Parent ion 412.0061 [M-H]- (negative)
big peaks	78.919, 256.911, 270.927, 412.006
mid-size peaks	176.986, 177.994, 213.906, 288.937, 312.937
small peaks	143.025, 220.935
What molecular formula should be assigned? C16H17BrClN3O3. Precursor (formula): C16H16BrClN3O3-. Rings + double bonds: 9. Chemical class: Benzodiazines. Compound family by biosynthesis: Alkaloids; Anthranilic acid alkaloids; Quinazoline alkaloids. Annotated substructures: ketone, alcohol, secondary amine, benzene ring, piperidine, pyrimidine, aryl chloride. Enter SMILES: O=C(CC1NCCCC1O)Cn1cnc2cc(Br)c(Cl)cc2c1=O. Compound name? Halofuginone. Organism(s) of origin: Hydrangea febrifuga. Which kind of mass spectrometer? Orbitrap ID-X, MSn scans merged into one pseudo-MS2. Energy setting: merged NCE 20/30/40/60.
